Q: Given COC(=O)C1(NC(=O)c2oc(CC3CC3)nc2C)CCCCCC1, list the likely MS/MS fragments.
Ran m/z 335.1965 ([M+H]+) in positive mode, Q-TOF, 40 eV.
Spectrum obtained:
67.054 | 35
68.050 | 78
82.065 | 79
83.061 | 110
95.086 | 221
96.045 | 236
97.052 | 114
98.024 | 51
108.081 | 206
112.112 | 393
123.068 | 40
136.076 | 406
138.092 | 407
139.051 | 229
164.071 | 729
165.115 | 65
181.098 | 319
193.134 | 40
275.176 | 1000
335.196 | 102
CCS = 191.4
